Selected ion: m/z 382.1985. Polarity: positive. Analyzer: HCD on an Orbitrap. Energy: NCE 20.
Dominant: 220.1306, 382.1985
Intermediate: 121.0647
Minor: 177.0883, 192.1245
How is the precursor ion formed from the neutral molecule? [M+H]+. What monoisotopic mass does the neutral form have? 381.1913. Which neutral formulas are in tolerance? C19H23N7O2 (-0.3 ppm), C24H25F2NO (+2.1 ppm), C17H33FNO3PS (+2.5 ppm), C18H27N3O6 (+3.2 ppm); 27 CHNOPSFCl formulas within 5 ppm. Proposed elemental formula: C19H23N7O2. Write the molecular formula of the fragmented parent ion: C19H24N7O2+. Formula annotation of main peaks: 220.1306 C9H14N7+; 121.0647 C8H9O+. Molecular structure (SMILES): COc1ccc(CCC(=O)N2CCN(c3ncnc4c3nnn4C)CC2)cc1.
